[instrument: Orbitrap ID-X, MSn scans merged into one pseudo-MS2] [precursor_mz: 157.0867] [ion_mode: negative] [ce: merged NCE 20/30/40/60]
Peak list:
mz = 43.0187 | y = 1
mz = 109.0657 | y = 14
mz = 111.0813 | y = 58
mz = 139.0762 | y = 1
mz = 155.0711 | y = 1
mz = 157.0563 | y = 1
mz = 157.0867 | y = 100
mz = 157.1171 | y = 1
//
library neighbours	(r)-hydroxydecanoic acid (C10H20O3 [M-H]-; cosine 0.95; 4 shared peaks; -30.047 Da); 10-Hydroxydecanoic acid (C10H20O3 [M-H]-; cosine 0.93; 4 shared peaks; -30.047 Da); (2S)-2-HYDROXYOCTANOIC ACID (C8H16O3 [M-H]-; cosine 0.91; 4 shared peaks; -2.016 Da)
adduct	[M-H]-
candidate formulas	C8H14O3 (-2.0 ppm)
formula	C8H14O3
neutral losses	CH2O2 (formic acid (or H2O + CO)) to 111.0813
rdbe	2
smiles	O=C(O)C(O)C1CCCCC1
